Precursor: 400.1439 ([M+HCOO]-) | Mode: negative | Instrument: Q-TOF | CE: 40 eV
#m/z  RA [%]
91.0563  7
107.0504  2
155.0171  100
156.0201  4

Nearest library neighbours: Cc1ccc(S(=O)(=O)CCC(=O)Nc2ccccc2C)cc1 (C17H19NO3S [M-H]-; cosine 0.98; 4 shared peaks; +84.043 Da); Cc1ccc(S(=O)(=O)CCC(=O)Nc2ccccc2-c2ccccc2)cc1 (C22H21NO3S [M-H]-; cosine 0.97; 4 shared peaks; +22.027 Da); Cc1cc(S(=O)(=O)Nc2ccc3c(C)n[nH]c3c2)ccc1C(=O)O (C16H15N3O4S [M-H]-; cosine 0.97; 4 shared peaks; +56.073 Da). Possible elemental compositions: C15H19F2N5O3 (+0.3 ppm), C17H25NO5S (+1.0 ppm), C15H22ClF4N3 (+5.2 ppm); 56 CHNOPSFCl formulas within 10 ppm. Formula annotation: C17H25NO5S. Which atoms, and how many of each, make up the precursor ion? C18H26NO7S-. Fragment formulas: 155.0171 C7H7O2S-; 91.0563 C7H7-. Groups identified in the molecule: amide, sulfone, alcohol, benzene ring. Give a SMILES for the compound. Cc1ccc(S(=O)(=O)CCC(=O)NCC2(CO)CCOCC2)cc1.
